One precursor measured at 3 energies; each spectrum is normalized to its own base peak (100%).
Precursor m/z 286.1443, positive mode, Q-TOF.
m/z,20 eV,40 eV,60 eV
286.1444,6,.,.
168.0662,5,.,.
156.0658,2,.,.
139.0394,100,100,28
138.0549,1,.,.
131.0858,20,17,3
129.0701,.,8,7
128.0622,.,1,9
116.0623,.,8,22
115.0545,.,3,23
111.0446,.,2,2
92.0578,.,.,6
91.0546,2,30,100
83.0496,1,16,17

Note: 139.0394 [C7H7O3+] is the top peak at low CE, replaced by 91.0546 [C7H7+] once the energy is high.
Give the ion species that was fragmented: [M+H]+
Write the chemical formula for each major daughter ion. 139.0394 C7H7O3+; 131.0858 C10H11+; 116.0623 C9H8+; 115.0545 C9H7+; 91.0546 C7H7+; 83.0496 C5H7O+
Which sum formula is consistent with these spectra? C17H19NO3
What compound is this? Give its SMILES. Cc1cc(CO)oc1C(=O)NCC1CC1c1ccccc1
Structure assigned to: 5-(hydroxymethyl)-3-methyl-N-{[(1R,2R)-2-phenylcyclopropyl]methyl}furan-2-carboxamide
